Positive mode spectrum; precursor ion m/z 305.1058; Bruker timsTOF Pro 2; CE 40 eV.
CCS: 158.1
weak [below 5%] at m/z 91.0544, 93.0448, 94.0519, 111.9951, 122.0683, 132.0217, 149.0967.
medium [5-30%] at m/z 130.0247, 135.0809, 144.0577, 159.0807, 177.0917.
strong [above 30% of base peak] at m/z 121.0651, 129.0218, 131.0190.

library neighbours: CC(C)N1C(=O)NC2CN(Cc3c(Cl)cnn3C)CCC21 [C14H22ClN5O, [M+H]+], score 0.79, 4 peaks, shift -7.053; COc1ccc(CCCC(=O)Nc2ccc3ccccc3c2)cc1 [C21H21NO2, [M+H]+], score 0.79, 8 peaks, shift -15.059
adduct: [M+H]+
neutral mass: 304.0979
candidate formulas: C16H17ClN2O2 (+2.2 ppm), C11H22F2O3S2 (+2.2 ppm), C12H21N2O3PS (-8.3 ppm); 54 CHNOPSFCl formulas within 10 ppm
formula: C16H17ClN2O2
fragments: 135.0809 C9H11O+; 129.0218 C5H6ClN2+; 121.0651 C8H9O+
smiles: COc1ccc(CCCC(=O)Nc2ncccc2Cl)cc1
